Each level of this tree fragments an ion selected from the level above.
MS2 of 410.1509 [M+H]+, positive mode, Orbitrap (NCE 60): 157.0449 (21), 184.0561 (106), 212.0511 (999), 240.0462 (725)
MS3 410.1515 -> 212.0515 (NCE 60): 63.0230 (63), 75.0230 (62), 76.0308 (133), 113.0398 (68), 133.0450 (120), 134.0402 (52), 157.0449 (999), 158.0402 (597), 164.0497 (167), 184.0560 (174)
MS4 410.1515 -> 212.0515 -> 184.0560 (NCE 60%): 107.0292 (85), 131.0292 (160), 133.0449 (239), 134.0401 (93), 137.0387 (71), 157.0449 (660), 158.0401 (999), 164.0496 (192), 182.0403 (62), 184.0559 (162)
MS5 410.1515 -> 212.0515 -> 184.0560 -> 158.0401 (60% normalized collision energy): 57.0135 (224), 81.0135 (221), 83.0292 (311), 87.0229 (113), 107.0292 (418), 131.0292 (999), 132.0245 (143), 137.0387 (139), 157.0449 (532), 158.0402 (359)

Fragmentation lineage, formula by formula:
C22H21FN3O4+ -(C9H14N2O3)-> C13H7FNO+ -(CO)-> C12H7FN+ -(C2H2)-> C10H5FN+
{"formula": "C22H20FN3O4", "smiles": "O=C(c1ccc(-c2nc3ccc(F)cc3o2)cc1)N1CCN(C(=O)C2(O)CC2)CC1"}
